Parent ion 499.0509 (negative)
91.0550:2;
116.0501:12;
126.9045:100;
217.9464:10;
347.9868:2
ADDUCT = [M-H]-
NEUTRAL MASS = 500.0597
FORMULA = C23H21IN2O3
DIAGNOSTIC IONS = 126.9045 = iodide
GROUPS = carboxylic acid, amide, secondary amine, benzene ring
SMILES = O=C(O)c1cc(I)ccc1NC(=O)C(Cc1ccccc1)NCc1ccccc1
INSTRUMENT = Orbitrap ID-X
COLLISION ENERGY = NCE 60
